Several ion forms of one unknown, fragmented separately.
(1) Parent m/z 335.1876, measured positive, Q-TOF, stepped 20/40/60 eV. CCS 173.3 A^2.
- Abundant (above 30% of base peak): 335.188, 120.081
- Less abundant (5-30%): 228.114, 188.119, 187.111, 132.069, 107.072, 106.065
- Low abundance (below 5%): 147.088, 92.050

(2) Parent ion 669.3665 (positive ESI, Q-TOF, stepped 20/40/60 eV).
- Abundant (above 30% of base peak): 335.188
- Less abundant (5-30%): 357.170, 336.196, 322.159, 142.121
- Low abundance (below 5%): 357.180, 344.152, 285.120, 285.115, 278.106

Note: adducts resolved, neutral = 334.1803 from 335.1876 as [M+H]+, 334.1796 from 669.3665 as [2M+H]+.
Give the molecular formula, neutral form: C20H22N4O. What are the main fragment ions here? from the [M+H]+ precursor, 228.114 C13H14N3O+; 188.119 C11H14N3+; 120.081 C8H10N+; 107.072 C7H9N+; 106.065 C7H8N+. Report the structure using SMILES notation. Cc1cc(C)n(-c2cccc(NC(=O)CC(C)c3ccncc3)c2)n1.
